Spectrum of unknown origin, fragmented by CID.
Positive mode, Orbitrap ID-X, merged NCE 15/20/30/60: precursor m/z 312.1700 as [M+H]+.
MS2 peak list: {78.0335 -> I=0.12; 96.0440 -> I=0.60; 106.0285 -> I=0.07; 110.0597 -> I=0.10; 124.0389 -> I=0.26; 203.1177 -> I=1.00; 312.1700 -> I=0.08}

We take [M+H]+, so the intact neutral weighs 312.1700 - 1.0073 = 311.1627 Da.
Within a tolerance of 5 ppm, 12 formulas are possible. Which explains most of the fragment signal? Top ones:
C8H19F2N9O2 -0.8 ppm, 79%
C18H21N3O2 -2.1 ppm, 100%
C11H18FN9O +2.9 ppm, 88%
The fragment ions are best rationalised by C18H21N3O2 (delta -2.1 ppm, RDBE 10).
Fragments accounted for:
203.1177 C12H15N2O+, loss of C6H7NO
110.0597 C6H8NO+, loss of C12H14N2O
106.0285 C6H4NO+, loss of C12H18N2O
96.0440 C5H6NO+, loss of C13H16N2O
78.0335 C5H4N+, loss of C13H18N2O2
Substructures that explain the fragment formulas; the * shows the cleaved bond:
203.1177 *CC1CCN(C(=O)c2ccccn2)CC1
110.0597 *Oc1ccnc(C)c1
106.0285 *C(=O)c1ccccn1
96.0440 *Oc1ccnc(*)c1
Identified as Cc1cc(OCC2CCN(C(=O)c3ccccn3)CC2)ccn1 (molecular formula C18H21N3O2).
